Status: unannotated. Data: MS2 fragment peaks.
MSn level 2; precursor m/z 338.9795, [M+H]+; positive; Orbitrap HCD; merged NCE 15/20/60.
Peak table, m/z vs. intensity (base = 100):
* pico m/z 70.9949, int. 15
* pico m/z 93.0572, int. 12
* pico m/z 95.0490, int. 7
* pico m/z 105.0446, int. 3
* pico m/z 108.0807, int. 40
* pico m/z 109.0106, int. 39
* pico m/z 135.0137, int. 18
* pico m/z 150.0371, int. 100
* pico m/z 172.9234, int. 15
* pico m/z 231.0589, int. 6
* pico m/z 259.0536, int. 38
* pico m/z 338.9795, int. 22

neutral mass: 337.9725
fragments: 259.0536 C13H11N2O2S+; 231.0589 C12H11N2OS+; 172.9234 C5H2BrO2+; 150.0371 C8H8NS+; 135.0137 C7H5NS+; 108.0807 C7H10N+; 93.0572 C6H7N+
neutral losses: BrH (hydrogen bromide) to 259.0536
formula: C13H11BrN2O2S
groups: amide; aniline nitrogen; benzene ring; furan; aryl bromide
smiles: c1ccccc1N(C)C(=S)NC(=O)c1ccc(Br)o1
name: N'-(5-bromo-2-furoyl)-N-methyl-N-phenylthiourea
